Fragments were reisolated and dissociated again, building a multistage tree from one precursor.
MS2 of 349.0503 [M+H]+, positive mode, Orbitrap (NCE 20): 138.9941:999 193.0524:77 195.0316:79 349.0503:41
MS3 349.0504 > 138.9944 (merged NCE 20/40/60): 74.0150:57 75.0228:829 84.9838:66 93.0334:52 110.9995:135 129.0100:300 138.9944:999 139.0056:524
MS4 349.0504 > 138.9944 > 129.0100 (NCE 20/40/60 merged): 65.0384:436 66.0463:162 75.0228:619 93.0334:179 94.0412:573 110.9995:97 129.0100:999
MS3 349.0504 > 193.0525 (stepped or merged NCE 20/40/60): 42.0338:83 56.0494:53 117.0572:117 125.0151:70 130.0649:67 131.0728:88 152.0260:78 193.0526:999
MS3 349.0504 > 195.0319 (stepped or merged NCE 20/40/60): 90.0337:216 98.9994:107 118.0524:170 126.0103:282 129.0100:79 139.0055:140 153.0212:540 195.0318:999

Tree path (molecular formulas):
C17H15Cl2N2O2+ -(C10H11ClN2O)-> C7H4ClO+
C17H15Cl2N2O2+ -(C7H5ClO2)-> C10H10ClN2+
C17H15Cl2N2O2+ -(C8H7ClO)-> C9H8ClN2O+
- Give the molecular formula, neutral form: C17H14Cl2N2O2
- Translate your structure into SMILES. CC1=NN(C(=O)c2ccccc2Cl)C(O)(c2ccc(Cl)cc2)C1
